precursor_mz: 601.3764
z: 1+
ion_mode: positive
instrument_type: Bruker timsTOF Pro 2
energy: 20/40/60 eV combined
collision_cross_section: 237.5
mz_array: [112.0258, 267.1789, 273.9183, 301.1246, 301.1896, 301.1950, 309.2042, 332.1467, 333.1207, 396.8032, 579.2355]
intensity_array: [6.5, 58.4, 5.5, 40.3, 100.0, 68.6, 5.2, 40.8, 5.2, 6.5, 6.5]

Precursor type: [2M+H]+
Elemental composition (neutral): C18H24N2O2
Suggested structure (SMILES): CC1(CNC(=O)c2cccc(CN3CCCC3=O)c2)CCC1
